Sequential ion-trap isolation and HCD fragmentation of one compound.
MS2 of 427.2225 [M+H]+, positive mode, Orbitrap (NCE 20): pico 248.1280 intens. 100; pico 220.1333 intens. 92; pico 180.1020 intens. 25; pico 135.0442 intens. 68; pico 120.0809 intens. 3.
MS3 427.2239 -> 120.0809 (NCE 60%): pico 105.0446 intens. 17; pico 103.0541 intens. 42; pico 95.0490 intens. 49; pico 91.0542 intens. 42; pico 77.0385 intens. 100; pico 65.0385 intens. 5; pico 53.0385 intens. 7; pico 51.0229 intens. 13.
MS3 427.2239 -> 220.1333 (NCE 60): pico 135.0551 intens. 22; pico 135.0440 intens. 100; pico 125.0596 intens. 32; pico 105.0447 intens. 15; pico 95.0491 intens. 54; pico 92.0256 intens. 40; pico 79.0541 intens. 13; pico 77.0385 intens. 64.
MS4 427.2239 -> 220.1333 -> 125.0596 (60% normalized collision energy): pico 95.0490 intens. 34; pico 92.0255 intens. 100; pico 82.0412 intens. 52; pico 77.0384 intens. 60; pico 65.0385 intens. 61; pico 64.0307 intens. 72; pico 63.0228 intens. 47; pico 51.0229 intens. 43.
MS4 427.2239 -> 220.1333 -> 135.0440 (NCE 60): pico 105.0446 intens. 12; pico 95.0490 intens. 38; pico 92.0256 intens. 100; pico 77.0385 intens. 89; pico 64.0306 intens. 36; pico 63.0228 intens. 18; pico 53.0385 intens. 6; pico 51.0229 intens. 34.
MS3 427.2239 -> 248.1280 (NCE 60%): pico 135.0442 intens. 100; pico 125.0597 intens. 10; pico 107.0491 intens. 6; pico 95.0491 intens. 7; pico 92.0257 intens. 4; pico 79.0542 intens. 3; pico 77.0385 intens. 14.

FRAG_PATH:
C24H31N2O5+ -(C16H21NO5)-> C8H10N+
C24H31N2O5+ -(C11H13NO3)-> C13H18NO2+ -(C6H9N)-> C7H9O2+
C24H31N2O5+ -(C11H13NO3)-> C13H18NO2+ -(C5H11N)-> C8H7O2+
C24H31N2O5+ -(C10H13NO2)-> C14H18NO3+
Write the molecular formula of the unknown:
C24H30N2O5
Proposed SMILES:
N(C(=O)c1ccc(OC)cc1)C(CC(C)C)C(=O)NC(Cc1ccccc1)C(=O)OC
